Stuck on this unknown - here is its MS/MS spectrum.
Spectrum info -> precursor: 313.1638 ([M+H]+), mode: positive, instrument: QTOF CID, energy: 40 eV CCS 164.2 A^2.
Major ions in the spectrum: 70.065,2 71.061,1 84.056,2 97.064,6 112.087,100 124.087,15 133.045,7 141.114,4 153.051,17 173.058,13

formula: C15H19F3N4
smiles: FC(F)(F)c1ccccc1C(C)NCc1nnc(CC)n1C
